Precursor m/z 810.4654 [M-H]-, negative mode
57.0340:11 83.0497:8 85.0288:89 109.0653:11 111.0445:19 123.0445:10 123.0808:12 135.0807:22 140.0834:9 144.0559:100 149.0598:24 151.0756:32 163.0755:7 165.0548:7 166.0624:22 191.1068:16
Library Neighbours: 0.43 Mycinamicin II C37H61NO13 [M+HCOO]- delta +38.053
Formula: C43H65N5O10
Fragments: 123.0445 C7H7O2-, 111.0445 C6H7O2-, 109.0653 C7H9O-, 85.0288 C4H5O2-, 83.0497 C5H7O-, 57.0340 C3H5O-
Class: Organic oxygen compounds > Organooxygen compounds > Carbohydrates and carbohydrate conjugates
Groups: lactone; ketone; alcohol; methoxy; tertiary amine; carbamate; pyridine
Smiles: c1ncccc1-c1cn(CCCCN2C(=O)OC3(C)C(CC)OC(=O)C(C)C(=O)C(C)C(OC4OC(C)CC(N(C)C)C4O)C(C)(OC)CC(C)C(=O)C(C)C23)cn1
Name: Telithromycin
Instrument: Orbitrap ID-X
Collision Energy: 60% (normalized)
